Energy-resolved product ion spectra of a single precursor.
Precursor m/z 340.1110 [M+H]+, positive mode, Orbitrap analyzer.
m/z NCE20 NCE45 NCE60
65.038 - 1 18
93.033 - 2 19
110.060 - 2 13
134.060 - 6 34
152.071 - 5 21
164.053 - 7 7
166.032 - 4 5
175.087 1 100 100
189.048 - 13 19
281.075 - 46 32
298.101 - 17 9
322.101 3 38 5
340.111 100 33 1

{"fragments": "322.101 C18H16N3OS+, 298.101 C16H16N3OS+, 281.075 C16H13N2OS+, 189.048 C10H9N2S+, 152.071 C8H10NO2+, 134.060 C8H8NO+, 110.060 C6H8NO+, 93.033 C6H5O+", "formula": "C18H17N3O2S", "smiles": "C1CCc2c1sc1nc(C)nc(Oc3cccc(NC(C)=O)c3)c21"}
